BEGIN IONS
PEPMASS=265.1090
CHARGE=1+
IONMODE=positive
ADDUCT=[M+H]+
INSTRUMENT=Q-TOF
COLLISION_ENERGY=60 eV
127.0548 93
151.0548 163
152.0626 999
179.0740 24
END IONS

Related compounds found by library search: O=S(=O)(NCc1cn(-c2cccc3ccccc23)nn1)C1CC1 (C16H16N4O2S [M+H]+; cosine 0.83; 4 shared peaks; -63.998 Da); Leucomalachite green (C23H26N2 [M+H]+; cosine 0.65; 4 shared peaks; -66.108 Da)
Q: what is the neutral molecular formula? C15H12N4O
Calculated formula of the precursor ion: C15H13N4O+
Main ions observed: 152.0626 C12H8+, 151.0548 C12H7+
The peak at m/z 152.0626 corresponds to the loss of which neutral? C3H5N4O
Structure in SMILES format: O=C(Nc1nnc[nH]1)c1ccc(-c2ccccc2)cc1
